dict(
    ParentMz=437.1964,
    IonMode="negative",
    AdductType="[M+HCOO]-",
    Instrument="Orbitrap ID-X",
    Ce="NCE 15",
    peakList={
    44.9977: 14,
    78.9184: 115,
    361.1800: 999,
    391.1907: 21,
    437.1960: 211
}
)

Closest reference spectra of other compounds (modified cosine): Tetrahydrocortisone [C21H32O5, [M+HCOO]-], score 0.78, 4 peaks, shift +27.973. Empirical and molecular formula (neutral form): C22H29FO5.
